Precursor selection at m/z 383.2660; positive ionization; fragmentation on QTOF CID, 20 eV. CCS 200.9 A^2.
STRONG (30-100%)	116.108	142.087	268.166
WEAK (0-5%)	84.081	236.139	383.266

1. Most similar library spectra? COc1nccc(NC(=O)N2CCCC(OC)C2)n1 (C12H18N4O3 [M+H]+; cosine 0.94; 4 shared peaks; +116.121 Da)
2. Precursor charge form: [M+H]+
3. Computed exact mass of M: 382.2580
4. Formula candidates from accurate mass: C20H30N8 (-1.6 ppm), C19H34N4O4 (+1.9 ppm), C19H37ClF2N2O (+6.5 ppm); 31 CHNOPSFCl formulas within 10 ppm
5. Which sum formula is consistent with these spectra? C19H34N4O4
6. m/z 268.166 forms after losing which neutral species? C6H13NO
7. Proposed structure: COC1CCN(C(=O)NCC2(NC(=O)N3CCC(OC)CC3)CCC2)CC1
